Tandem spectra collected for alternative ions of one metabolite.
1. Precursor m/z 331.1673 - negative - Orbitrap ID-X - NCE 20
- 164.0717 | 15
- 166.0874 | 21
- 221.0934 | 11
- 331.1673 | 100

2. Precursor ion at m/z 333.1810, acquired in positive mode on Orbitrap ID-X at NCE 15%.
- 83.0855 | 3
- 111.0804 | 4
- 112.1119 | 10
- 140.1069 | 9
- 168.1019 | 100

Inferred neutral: 332.1746 from 331.1673 as [M-H]-, 332.1737 from 333.1810 as [M+H]+
Candidate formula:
C18H24N2O4
Major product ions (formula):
from the [M-H]- precursor, 221.0934 C11H13N2O3-; 166.0874 C9H12NO2-; 164.0717 C9H10NO2-
Structure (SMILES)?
CCOC(=O)c1cccc(NC(=O)CNC(=O)C2CCCCC2)c1
